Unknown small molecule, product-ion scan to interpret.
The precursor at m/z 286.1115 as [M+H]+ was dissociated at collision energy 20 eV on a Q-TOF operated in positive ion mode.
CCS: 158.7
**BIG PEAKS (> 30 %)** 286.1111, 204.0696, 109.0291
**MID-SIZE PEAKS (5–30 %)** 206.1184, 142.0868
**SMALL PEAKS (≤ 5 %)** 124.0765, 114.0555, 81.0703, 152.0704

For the [M+H]+ case the neutral comes to 286.1115 - 1.0073 = 285.1042 Da.
Formula: C13H19NO4S, +2.6 ppm, RDBE 5 (one of 25 candidates at 10 ppm).
Explaining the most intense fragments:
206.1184 C12H16NO2+, loss of CH4O2S
204.0696 C8H14NO3S+, loss of C5H6O
124.0765 C7H10NO+, loss of C6H10O3S
109.0291 C6H5O2+, loss of C7H15NO2S
Output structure Cc1ccc(C(=O)N2CCCC(S(C)(=O)=O)CC2)o1, formula C13H19NO4S.
